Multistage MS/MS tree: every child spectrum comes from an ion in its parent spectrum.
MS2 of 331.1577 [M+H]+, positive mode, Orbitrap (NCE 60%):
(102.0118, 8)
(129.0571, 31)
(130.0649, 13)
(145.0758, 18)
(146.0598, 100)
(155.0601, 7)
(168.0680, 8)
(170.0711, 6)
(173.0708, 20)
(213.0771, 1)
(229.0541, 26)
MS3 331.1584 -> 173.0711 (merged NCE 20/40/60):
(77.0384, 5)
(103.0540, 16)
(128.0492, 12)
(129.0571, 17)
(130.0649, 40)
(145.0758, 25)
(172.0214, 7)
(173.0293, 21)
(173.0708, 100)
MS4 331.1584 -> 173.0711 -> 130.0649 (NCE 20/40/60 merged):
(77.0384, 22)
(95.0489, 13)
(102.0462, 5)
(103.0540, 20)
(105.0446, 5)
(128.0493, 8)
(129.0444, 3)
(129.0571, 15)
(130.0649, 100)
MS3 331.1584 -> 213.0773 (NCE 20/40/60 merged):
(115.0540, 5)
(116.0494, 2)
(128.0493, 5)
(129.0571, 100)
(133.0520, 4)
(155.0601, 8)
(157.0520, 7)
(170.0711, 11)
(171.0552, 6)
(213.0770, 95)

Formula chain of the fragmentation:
C17H23N4OS+ -(C6H14S)-> C11H9N4O+
1. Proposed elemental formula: C17H22N4OS
2. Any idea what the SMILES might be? CCCCCCSc1nnc2c(n1)OC(C)Nc1ccccc1-2
